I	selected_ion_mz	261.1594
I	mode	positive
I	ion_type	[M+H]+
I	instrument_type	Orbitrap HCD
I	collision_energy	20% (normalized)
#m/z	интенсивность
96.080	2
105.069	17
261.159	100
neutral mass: 260.1525
formula: C15H20N2O2
precursor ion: C15H21N2O2+
fragments: 105.069 C8H9+
rdbe: 7
class: Organoheterocyclic compounds > Azaspirodecane derivatives
smiles: O=C1NCC2(CCN(CCc3ccccc3)CC2)O1
name: fenspiride
